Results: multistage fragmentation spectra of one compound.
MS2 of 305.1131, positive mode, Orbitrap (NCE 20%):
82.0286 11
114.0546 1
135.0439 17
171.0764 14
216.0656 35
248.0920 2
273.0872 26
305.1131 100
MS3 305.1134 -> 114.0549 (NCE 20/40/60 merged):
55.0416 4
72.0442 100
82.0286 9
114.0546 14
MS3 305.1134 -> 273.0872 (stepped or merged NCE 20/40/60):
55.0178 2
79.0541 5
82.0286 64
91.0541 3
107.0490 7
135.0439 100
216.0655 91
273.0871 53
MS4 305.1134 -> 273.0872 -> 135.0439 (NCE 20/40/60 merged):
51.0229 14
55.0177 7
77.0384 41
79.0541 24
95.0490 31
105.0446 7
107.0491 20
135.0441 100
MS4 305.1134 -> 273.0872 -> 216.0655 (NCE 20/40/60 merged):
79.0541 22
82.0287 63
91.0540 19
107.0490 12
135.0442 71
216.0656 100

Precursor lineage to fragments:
C15H17N2O5+ -(CH4O)-> C14H13N2O4+ -(C6H6N2O2)-> C8H7O2+
C15H17N2O5+ -(CH4O)-> C14H13N2O4+ -(C2H3NO)-> C12H10NO3+
1. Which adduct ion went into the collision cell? [M+H]+
2. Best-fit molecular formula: C15H16N2O5
3. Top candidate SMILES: COC(=O)c1cc(C)ccc1Oc1cc(=O)n(C)c(=O)n1C
